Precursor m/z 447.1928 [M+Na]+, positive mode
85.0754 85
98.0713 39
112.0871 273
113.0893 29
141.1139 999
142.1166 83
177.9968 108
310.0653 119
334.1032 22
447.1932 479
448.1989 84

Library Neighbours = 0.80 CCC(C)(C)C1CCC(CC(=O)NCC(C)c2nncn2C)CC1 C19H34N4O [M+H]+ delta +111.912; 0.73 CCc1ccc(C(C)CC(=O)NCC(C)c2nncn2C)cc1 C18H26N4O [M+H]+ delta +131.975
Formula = C21H32N2O5S
Fragments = 141.1139 C8H15NO+, 112.0871 C7H12O+, 98.0713 C6H10O+
Smiles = CC(C)CC(NC(=O)CCc1ccc(S(=O)(=O)N2CCCCCC2)cc1)C(=O)O
Name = 2-{3-[4-(azepane-1-sulfonyl)phenyl]propanamido}-4-methylpentanoic acid
Instrument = Bruker timsTOF Pro 2
Collision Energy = 20/40/60 eV combined
Ccs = 207.1
